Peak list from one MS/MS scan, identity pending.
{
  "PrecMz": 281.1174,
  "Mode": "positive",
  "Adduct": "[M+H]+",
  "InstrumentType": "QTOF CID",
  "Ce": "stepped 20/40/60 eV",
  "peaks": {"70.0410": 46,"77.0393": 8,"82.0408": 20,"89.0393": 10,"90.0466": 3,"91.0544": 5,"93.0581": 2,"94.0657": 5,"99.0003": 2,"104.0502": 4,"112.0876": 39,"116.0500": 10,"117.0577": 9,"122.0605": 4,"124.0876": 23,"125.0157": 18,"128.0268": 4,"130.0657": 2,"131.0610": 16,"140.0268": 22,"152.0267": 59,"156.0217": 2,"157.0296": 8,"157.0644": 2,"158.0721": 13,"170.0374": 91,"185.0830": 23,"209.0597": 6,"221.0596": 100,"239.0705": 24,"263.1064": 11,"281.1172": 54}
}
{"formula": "C13H17ClN4O", "smiles": "CC(C)n1ncnc1CNc1cccc(CO)c1Cl"}
